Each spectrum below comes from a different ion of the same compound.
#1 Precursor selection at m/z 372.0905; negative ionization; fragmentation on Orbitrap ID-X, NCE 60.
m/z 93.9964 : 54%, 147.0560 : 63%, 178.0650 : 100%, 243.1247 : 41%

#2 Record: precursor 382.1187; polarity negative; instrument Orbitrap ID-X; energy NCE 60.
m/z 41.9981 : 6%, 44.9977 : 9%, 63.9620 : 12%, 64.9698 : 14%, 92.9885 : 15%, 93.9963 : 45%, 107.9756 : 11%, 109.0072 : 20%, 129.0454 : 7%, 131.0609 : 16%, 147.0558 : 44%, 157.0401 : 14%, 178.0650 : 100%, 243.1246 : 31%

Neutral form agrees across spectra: 337.1211 from 372.0905 as [M+Cl]-; 337.1205 from 382.1187 as [M+HCOO]-.
FORMULA: C14H19N5O3S
FRAGMENTS: from the [M+HCOO]- precursor, 243.1246 C13H15N4O-; 178.0650 C5H12N3O2S-; 131.0609 C8H7N2-; 109.0072 CH5N2O2S-; 93.9963 CH4NO2S-
SMILES: CNS(=O)(=O)N1CCN(C(=O)Cc2c[nH]c3ncccc23)CC1
